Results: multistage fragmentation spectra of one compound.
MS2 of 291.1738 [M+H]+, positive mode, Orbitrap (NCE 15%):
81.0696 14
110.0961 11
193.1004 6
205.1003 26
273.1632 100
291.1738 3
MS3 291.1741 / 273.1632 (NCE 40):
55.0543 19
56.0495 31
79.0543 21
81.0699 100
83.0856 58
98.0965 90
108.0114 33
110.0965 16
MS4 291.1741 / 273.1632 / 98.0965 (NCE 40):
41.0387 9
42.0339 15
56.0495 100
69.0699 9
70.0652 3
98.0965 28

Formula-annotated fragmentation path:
C13H27N2O3S+, minus H2O gives C13H25N2O2S+, minus C7H13NO2S gives C6H12N+
Formula	C13H26N2O3S
Smiles	CC1CCN(S(=O)(=O)N(C)CC2(O)CCCC2)CC1
